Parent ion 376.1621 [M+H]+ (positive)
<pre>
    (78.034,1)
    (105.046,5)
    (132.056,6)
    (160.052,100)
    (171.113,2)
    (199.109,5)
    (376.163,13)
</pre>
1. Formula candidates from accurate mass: C17H21N5O5 (+1.5 ppm), C13H29NO9S (-3.9 ppm), C16H32Cl2FNOS (-4.7 ppm), C14H25N5O5S (-7.5 ppm), C13H25N7O2S2 (+9.9 ppm); 83 CHNOPSFCl formulas within 10 ppm
2. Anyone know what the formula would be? C17H21N5O5
3. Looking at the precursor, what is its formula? C17H22N5O5+
4. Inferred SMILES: CC(=O)N(CC(=O)O)CC1CN(C(=O)c2cnn3ccc(C)nc23)CCO1
5. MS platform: Bruker timsTOF Pro 2
6. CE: 20/40/60 eV combined
7. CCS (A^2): 184.5
